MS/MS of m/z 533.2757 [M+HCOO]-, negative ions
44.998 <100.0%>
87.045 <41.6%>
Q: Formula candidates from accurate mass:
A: C28H40O7 (+0.2 ppm), C22H41N4O6P (+2.3 ppm), C21H37FN6O6 (+3.4 ppm), C24H48Cl2FO2P (+4.5 ppm); 74 CHNOPSFCl formulas within 5 ppm
Q: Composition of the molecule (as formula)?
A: C28H40O7
Q: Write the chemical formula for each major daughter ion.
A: 87.045 C4H7O2-; 44.998 CHO2-
Q: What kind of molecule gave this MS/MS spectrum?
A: Lipids and lipid-like molecules > Steroids and steroid derivatives > Pregnane steroids
Q: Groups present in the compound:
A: ester; ketone; alcohol; steroid-type tetracycle
Q: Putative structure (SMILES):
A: C12CCC3=CC(=O)CCC3(C)C1C(O)CC1(C)C2CCC1(OC(=O)CCC)C(=O)COC(=O)CC
Q: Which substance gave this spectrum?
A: Hydrocortisone buteprate
Q: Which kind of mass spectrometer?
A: Orbitrap ID-X
Q: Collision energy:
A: NCE 20%
